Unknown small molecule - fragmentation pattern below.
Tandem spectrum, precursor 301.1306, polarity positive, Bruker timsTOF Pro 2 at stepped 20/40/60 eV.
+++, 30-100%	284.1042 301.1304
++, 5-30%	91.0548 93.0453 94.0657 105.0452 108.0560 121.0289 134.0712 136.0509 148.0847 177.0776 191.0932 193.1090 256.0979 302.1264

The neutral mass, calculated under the [M+H]+ assumption, is 301.1306 - 1.0073 = 300.1233 Da.
Q: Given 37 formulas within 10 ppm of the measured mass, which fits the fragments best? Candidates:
C7H18ClFN8O2 +2.7 ppm, 62%
C15H16N4O3 +3.6 ppm, 87%
C13H18F2N4S +4.3 ppm, 59%
The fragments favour C15H16N4O3 (+3.6 ppm; RDBE 10).
Identify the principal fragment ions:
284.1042 C15H14N3O3+, loss of ammonia (H3N)
193.1090 C9H13N4O+, loss of C6H4O2
191.0932 C9H11N4O+, loss of C6H6O2
177.0776 C8H9N4O+, loss of C7H8O2
136.0509 C6H6N3O+, loss of C9H11NO2
134.0712 C7H8N3+, loss of C8H9NO3
121.0289 C7H5O2+, loss of C8H12N4O
108.0560 C5H6N3+, loss of C10H11NO3
91.0548 C7H7+, loss of C8H10N4O3
Substructures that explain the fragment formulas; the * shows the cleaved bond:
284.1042 *C(=O)c1ccc(N(C)CC2COc3ccccc3O2)nn1
193.1090 *CC(*)CN(C)c1ccc(C(N)=O)nn1
191.0932 *CC(*)CN(C)c1ccc(C(N)=O)nn1
177.0776 *C(*)CN(C)c1ccc(C(N)=O)nn1
What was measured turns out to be CN(CC1COc2ccccc2O1)c1ccc(C(N)=O)nn1, i.e. C15H16N4O3.
WARNING: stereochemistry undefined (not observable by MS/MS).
